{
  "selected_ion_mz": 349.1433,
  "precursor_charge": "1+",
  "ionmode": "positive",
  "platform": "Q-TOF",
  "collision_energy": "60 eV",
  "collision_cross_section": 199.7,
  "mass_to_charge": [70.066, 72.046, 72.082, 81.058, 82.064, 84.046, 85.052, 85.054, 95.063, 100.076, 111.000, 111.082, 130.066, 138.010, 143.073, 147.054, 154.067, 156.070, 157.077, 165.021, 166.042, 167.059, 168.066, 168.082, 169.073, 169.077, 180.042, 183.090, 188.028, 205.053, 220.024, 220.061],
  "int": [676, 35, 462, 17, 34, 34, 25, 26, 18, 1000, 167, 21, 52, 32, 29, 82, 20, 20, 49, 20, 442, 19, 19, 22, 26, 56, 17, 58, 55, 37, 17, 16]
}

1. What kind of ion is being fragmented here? [M+H]+
2. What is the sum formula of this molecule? C17H21ClN4O2
3. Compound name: N-[1-(3-chlorophenyl)-5-ethyl-1H-pyrazol-4-yl]-4-methylmorpholine-2-carboxamide
4. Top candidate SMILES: c1ccc(Cl)cc1-n1ncc(NC(=O)C2CN(C)CCO2)c1CC
